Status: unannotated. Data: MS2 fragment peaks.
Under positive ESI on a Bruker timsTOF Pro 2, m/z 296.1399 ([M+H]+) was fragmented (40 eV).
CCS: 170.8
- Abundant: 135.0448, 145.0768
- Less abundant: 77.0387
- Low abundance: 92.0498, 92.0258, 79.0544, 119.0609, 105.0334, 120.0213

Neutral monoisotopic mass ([M+H]+): 296.1399 - 1.0073 = 295.1326 Da
formula_candidates=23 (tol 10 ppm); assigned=C17H17N3O2; error=+1.9 ppm; rdbe=11
Consistent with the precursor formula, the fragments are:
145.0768 C9H9N2+, loss of C8H9NO2
135.0448 C8H7O2+, loss of C9H11N3; methylenedioxybenzyl or methoxybenzoyl
92.0498 C6H6N+, loss of C11H12N2O2
77.0387 C6H5+, loss of C11H13N3O2; phenyl
These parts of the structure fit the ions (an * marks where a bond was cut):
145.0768 *C(C)c1nc2ccccc2[nH]1
135.0448 *C(=O)c1ccccc1OC
77.0387 *c1ccccc1*
Match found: C17H17N3O2 / COc1ccccc1C(=O)NC(C)c1nc2ccccc2[nH]1
Because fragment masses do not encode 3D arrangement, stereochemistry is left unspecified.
